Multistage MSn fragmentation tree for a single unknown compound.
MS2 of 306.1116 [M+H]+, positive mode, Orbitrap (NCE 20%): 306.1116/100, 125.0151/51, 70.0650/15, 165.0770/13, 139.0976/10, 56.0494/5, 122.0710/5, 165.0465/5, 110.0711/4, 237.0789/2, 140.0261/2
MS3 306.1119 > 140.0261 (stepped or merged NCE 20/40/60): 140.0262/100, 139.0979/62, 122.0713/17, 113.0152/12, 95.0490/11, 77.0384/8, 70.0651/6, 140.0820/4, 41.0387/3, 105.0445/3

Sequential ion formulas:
C14H17ClN5O+ -(C7H10N4O)-> C7H7ClN+
Formula: C14H16ClN5O
Smiles: O=C(NCc1ccc(Cl)cc1)N1CC(Cn2ccnn2)C1
